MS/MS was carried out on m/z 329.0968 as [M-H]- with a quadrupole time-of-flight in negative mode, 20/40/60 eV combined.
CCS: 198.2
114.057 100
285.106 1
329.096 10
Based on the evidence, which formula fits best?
C17H18N2O3S
Which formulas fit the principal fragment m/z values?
114.057 C5H8NO2-
Structure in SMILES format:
Cc1ccc(-c2nc(CC(=O)N3CCCC3C(=O)O)cs2)cc1
